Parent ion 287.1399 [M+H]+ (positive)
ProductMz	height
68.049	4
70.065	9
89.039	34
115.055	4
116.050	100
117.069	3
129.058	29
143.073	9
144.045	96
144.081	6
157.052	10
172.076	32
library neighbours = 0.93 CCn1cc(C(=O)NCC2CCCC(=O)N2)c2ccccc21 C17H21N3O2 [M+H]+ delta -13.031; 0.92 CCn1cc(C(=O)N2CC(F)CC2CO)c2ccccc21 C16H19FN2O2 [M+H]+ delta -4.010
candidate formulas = C14H23O4P (-2.7 ppm), C16H18N2O3 (+3.1 ppm), C12H22F3O2P (+5.8 ppm), C12H24ClFO4 (-7.3 ppm), C9H15FN8O2 (+8.5 ppm); 30 CHNOPSFCl formulas within 10 ppm
formula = C16H18N2O3
fragments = 172.076 C11H10NO+; 157.052 C10H7NO+; 144.081 C10H10N+; 144.045 C9H6NO+; 143.073 C10H9N+; 129.058 C9H7N+; 116.050 C8H6N+; 70.065 C4H8N+
smiles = CCn1cc(C(=O)N2CCC(C(=O)O)C2)c2ccccc21
instrument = Bruker timsTOF Pro 2
collision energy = 60 eV
ccs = 167.0
